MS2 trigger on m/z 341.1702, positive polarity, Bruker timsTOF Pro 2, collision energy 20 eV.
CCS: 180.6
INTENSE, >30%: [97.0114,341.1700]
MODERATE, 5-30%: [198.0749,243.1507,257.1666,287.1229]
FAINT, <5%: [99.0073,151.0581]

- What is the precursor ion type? [M+H]+
- Formula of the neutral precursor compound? C17H25FN2O2S
- Name: 2-(cyclopropylmethoxy)-N-{[(2S,4S)-4-fluoro-1-[(thiophen-2-yl)methyl]pyrrolidin-2-yl]methyl}propanamide
- Identify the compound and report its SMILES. C1C(F)CC(CNC(=O)C(C)OCC2CC2)N1Cc1cccs1
